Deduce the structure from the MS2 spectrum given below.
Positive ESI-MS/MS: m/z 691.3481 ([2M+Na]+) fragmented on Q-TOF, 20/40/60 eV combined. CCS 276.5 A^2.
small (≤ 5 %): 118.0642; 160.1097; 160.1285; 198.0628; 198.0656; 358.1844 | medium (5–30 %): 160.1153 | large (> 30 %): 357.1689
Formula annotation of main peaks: 357.1689 C20H22N4NaO+. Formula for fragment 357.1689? C20H22N4NaO+. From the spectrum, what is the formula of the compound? C20H22N4O. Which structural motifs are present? amide, aniline nitrogen, benzene ring, pyridine, pyrrolidine, imidazole. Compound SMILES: CN(Cc1ccccc1N1CCCC1)C(=O)c1cn2ccccc2n1.
